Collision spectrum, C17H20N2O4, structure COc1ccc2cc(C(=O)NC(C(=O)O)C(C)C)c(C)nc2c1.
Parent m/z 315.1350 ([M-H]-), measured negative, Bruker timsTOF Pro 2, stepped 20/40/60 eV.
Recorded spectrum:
[157.053:999] [C10H7NO-] [172.077:789] [C11H10NO-] [315.135:745] [C17H19N2O4-] [271.146:704] [C16H19N2O2-] [156.046:56] [C10H6NO-] [241.099:41] [C14H13N2O2-] [131.038:32] [174.093:28] [C11H12NO-] [129.058:24] [C6H9O3-]
CCS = 184.2
